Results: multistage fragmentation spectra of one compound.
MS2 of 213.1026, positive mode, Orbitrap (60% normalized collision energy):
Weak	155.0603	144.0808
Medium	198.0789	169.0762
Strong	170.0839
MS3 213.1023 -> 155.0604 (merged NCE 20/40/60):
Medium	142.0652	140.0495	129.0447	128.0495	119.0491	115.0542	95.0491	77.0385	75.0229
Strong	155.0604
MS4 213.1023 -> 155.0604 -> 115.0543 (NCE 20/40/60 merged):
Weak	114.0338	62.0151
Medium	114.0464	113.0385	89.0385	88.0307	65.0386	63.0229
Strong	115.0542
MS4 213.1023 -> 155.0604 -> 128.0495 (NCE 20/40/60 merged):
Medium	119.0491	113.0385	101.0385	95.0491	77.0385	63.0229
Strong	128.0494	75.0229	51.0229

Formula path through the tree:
C13H13N2O+ -(C3H6O)-> C10H7N2+ -(CN2)-> C9H7+
C13H13N2O+ -(C3H6O)-> C10H7N2+ -(CHN)-> C9H6N+
What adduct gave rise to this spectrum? [M+H]+. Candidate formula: C13H12N2O. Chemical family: Alkaloids and derivatives > Harmala alkaloids. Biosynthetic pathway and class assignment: Alkaloids / Tryptophan alkaloids. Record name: Harmine. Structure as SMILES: COc1ccc2c(c1)[nH]c1c(C)nccc12.
